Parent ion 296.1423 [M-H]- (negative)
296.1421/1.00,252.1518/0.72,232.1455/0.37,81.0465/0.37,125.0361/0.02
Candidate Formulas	C15H24NO3P (+0.7 ppm), C14H20FN3O3 (+2.4 ppm), C22H19N (-7.3 ppm); 22 CHNOPSFCl formulas within 10 ppm
Formula	C14H20FN3O3
Precursor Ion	C14H19FN3O3-
Fragments	252.1518 C13H19FN3O-; 232.1455 C13H18N3O-
Smiles	CC(NC(=O)c1c(C(=O)O)cnn1C)C1CCC(F)CC1
Instrument	Bruker timsTOF Pro 2
Collision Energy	stepped 20/40/60 eV
Ccs	171.8
